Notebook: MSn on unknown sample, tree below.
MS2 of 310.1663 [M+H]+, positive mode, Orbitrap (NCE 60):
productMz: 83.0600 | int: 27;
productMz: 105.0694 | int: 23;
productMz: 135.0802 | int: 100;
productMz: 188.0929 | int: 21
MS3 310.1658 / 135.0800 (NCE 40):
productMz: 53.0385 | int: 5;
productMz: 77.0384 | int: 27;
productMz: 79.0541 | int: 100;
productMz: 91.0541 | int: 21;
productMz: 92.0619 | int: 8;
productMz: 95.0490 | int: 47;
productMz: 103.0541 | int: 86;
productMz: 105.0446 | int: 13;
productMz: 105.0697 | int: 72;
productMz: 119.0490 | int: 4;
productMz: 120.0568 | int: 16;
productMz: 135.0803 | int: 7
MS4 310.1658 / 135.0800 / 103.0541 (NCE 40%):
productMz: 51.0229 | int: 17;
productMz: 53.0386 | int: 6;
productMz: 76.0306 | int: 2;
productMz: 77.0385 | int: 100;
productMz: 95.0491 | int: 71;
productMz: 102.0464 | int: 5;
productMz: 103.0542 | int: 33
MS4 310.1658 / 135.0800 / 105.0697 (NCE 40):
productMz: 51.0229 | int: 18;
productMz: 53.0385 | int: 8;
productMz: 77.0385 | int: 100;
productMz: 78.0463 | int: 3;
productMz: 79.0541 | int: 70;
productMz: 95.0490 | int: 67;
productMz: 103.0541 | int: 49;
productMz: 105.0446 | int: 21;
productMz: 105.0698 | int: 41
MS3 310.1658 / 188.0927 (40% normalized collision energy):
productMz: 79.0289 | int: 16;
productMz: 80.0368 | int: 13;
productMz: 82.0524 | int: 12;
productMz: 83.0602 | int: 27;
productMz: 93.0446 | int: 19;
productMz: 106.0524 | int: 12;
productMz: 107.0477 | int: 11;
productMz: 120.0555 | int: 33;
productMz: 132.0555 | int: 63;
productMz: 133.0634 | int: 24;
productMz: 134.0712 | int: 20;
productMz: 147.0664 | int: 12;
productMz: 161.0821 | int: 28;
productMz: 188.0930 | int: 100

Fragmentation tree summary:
C17H20N5O+, minus C8H9N5 gives C9H11O+, minus CH4O gives C8H7+
C17H20N5O+, minus C8H9N5 gives C9H11O+, minus CH2O gives C8H9+
C17H20N5O+, minus C8H10O gives C9H10N5+
formula: C17H19N5O
smiles: c1nc(NCCc2cccc(OC)c2)cc(-n2ccnc2C)n1
